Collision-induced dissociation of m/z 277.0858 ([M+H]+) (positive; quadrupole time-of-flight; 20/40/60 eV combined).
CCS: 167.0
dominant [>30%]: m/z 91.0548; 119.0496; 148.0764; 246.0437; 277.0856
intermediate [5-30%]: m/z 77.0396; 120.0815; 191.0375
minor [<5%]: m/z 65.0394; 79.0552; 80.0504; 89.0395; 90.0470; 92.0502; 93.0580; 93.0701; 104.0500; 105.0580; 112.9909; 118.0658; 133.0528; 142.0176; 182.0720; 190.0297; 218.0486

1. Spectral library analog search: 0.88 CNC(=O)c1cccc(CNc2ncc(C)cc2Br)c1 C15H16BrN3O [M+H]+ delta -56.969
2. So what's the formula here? C13H13ClN4O
3. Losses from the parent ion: CH5N (methylamine) to 246.0437
4. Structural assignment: CNC(=O)c1cccc(CNc2ncncc2Cl)c1
